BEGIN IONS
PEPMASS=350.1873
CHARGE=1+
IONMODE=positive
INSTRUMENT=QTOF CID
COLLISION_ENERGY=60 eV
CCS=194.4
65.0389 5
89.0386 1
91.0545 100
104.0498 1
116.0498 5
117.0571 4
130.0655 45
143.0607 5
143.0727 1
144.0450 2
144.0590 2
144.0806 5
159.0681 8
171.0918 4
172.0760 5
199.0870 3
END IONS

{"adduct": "[M+H]+", "neutral_mass": "349.1790", "precursor_ion": "C21H24N3O2+", "fragments": "172.0760 C11H10NO+; 159.0681 C10H9NO+; 144.0806 C10H10N+; 143.0607 C9H7N2+; 130.0655 C9H8N+; 116.0498 C8H6N+; 91.0545 C7H7+; 65.0389 C5H5+", "diagnostic_ions": "91.0545 = benzyl/tropylium", "formula": "C21H23N3O2", "rdbe": "12", "groups": "amide; tertiary amine; nitrile; benzene ring; morpholine", "smiles": "N#CCc1ccc(NC(=O)CC2CN(Cc3ccccc3)CCO2)cc1"}
